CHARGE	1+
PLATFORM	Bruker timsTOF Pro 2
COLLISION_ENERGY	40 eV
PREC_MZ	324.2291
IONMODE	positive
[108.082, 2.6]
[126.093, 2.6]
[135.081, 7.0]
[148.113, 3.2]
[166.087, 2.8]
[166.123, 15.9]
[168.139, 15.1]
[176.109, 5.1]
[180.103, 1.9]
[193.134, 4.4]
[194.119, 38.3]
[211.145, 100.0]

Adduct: [M+H]+
Neutral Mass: 323.2209
Precursor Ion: C17H30N3O3+
Fragments: 211.145 C11H19N2O2+; 194.119 C11H16NO2+; 193.134 C11H17N2O+; 176.109 C11H14NO+; 168.139 C10H18NO+; 166.123 C10H16NO+; 148.113 C10H14N+; 135.081 C9H11O+
Formula: C17H29N3O3
Name: (2R,3S)-2-{1-[2-oxo-2-(piperidin-1-yl)ethyl]piperidin-4-yl}oxolane-3-carboxamide
Smiles: NC(=O)C1CCOC1C1CCN(CC(=O)N2CCCCC2)CC1
